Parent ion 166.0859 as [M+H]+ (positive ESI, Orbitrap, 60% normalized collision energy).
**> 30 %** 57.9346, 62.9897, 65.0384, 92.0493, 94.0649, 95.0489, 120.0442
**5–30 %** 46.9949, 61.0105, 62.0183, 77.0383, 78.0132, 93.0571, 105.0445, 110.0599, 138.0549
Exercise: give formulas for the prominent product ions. 120.0442 C7H6NO+; 95.0489 C6H7O+; 94.0649 C6H8N+. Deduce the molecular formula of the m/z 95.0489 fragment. C6H7O+. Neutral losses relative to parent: C2H6O (ethanol) to 120.0442. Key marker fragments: 77.0383 = phenyl. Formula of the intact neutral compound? C9H11NO2. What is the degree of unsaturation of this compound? 5. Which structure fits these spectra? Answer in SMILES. C(=O)(OCC)c1ccc(N)cc1. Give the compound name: benzocaine.
